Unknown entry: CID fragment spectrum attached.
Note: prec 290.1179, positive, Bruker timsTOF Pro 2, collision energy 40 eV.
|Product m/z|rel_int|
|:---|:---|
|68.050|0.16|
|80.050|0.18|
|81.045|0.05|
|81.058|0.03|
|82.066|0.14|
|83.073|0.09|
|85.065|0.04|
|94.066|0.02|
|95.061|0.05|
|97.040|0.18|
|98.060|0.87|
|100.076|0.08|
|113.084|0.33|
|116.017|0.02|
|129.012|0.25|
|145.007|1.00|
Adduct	[M+H]+
Formula	C11H19N3O4S
Smiles	COCC1CC(OC)CN1S(=O)(=O)c1cnn(C)c1
